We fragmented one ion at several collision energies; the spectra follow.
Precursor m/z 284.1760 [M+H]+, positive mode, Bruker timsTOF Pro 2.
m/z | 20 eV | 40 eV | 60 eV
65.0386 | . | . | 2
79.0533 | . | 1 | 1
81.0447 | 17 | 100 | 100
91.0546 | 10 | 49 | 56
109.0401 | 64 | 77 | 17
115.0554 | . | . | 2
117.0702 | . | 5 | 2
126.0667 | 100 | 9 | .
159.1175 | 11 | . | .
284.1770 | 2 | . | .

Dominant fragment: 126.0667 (C5H8N3O+) at low energy, 81.0447 (C4H5N2+) at high energy.
Question: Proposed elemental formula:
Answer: C17H21N3O
Question: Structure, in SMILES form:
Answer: O=C(Cc1ccn[nH]1)NC1(Cc2ccccc2)CCCC1
